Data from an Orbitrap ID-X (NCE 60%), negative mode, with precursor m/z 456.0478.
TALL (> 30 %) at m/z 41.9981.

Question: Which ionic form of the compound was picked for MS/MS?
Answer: [M-H]-
Question: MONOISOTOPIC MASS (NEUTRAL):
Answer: 457.0555
Question: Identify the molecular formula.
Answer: C18H14F3N3O6S
Question: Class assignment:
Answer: Benzene and substituted derivatives / Diphenylethers
Question: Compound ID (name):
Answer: Ponazuril
Question: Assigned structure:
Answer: Cc1cc(-n2c(=O)[nH]c(=O)n(C)c2=O)ccc1Oc1ccc(S(=O)(=O)C(F)(F)F)cc1
